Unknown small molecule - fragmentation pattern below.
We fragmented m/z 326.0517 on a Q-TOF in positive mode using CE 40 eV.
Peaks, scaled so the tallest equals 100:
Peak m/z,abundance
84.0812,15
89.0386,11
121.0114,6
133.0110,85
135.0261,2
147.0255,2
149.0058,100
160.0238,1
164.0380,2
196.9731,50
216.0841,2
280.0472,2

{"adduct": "[M+H]+", "formula": "C14H15NO4S2", "smiles": "O=C(O)C1CCCCN1S(=O)(=O)c1csc2ccccc12"}
